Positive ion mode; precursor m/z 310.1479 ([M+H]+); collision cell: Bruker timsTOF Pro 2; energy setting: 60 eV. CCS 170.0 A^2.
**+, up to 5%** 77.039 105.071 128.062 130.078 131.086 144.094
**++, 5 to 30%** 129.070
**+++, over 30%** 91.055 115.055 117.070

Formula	C16H23NO3S
Smiles	CCS(=O)(=O)CC(=O)NCC1(C)CCCc2ccccc21
